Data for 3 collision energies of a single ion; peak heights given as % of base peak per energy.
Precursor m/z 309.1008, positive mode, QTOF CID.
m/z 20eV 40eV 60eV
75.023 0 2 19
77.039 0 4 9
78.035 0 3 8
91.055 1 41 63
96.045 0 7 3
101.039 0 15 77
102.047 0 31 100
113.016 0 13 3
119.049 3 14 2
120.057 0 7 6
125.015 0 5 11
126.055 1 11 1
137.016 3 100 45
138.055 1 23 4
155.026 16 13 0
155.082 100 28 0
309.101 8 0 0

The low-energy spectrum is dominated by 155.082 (C7H11N2O2+), the high-energy spectrum by 102.047 (C8H6+).
Which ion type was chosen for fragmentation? [M+H]+. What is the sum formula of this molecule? C15H17ClN2O3. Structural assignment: OCC(NCc1noc2c1COCC2)c1cccc(Cl)c1.
